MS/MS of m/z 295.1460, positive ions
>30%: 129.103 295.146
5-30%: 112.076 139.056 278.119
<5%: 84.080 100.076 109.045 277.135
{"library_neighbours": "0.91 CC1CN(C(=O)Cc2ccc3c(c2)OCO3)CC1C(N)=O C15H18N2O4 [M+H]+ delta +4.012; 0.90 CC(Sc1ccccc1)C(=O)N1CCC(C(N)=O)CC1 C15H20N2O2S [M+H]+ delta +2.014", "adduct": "[M+H]+", "neutral_mass": "294.1380", "candidate_formulas": "C16H23O3P (+0.8 ppm), C12H20F2N2O4 (-1.3 ppm), C15H19FN2O3 (+2.6 ppm), C13H19ClN6 (+9.4 ppm); 26 CHNOPSFCl formulas within 10 ppm", "formula": "C15H19FN2O3", "precursor_ion": "C15H20FN2O3+", "fragments": "139.056 C8H8FO+, 129.103 C6H13N2O+, 112.076 C6H10NO+", "groups": "amide; methoxy; benzene ring; pyrrolidine; aryl fluoride", "smiles": "COc1ccc(F)cc1CC(=O)N1CC(C)C(C(N)=O)C1", "instrument": "Bruker timsTOF Pro 2", "collision_energy": "20 eV", "ccs": "166.1"}
